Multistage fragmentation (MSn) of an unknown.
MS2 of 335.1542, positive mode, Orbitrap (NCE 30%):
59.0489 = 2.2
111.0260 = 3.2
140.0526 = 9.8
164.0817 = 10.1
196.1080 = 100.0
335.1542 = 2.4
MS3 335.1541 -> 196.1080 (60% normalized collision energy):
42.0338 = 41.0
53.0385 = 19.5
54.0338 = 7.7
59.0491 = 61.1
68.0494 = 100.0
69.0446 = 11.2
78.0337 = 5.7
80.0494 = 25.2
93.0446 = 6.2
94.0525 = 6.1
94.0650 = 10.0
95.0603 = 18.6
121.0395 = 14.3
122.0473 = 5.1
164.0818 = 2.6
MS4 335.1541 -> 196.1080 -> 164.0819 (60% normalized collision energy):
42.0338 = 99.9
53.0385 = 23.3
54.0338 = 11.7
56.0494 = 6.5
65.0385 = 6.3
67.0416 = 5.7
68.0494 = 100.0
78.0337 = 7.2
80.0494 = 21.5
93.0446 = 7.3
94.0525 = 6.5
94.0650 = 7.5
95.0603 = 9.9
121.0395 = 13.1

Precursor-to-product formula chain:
C16H23N4O2S+ -(C7H9NS)-> C9H14N3O2+ -(CH4O)-> C8H10N3O+
ADDUCT	[M+H]+
FORMULA	C16H22N4O2S
SMILES	COCCn1nc(C)c(NC(=O)N2CCc3sccc3C2)c1C
